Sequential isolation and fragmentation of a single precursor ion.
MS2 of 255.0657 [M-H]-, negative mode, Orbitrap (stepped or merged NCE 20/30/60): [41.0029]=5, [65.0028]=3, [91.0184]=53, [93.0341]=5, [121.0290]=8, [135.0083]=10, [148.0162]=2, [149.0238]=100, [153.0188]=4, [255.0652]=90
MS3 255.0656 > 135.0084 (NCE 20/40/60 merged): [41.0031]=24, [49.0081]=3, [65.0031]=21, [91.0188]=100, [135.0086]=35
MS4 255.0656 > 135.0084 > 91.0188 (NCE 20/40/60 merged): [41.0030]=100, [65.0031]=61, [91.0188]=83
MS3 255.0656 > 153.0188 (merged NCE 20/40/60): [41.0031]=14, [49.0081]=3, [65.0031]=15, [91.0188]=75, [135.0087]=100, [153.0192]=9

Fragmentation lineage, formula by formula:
C15H11O4- -(C8H8O)-> C7H3O3- -(CO2)-> C6H3O-
Formula	C15H12O4
Class	Isoflavonoids / Isoflavans
Np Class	Shikimates and Phenylpropanoids; Isoflavonoids
Name	dihydrodaidzein
Smiles	O=C1c2ccc(O)cc2OCC1c1ccc(O)cc1
